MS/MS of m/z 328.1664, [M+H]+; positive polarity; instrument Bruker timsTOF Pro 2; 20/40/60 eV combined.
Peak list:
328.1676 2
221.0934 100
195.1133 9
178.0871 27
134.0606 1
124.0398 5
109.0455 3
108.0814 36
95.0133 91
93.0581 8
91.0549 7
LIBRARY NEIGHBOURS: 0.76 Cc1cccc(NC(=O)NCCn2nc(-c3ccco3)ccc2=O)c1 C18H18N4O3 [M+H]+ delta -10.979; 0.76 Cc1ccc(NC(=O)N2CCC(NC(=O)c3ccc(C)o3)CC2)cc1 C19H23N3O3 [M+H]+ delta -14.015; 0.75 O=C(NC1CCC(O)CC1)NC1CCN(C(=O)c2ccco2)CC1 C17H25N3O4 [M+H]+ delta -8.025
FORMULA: C18H21N3O3
FRAGMENTS: 221.0934 C11H13N2O3+, 108.0814 C7H10N+, 95.0133 C5H3O2+
SMILES: Cc1cccc(NC(=O)NC2CCN(C(=O)c3ccco3)CC2)c1
NAME: 1-[1-(furan-2-carbonyl)piperidin-4-yl]-3-(3-methylphenyl)urea
